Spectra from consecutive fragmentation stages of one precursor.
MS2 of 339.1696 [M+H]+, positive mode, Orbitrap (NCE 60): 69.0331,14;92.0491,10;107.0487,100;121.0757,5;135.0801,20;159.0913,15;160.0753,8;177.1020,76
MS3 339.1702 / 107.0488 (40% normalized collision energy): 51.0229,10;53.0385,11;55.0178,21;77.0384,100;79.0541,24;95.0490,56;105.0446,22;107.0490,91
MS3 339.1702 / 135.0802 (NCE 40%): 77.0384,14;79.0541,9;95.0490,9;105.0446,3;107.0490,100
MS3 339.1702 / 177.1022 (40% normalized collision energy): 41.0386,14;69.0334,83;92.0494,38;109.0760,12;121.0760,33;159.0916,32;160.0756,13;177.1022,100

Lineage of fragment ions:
C20H23N2O3+, minus C13H16N2O2 gives C7H7O+
C20H23N2O3+, minus C11H12N2O2 gives C9H11O+
C20H23N2O3+, minus C10H10O2 gives C10H13N2O+
1. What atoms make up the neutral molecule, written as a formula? C20H22N2O3
2. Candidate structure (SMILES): CCOc1ccc(CC(=O)Nc2cccc(N3CCCC3=O)c2)cc1
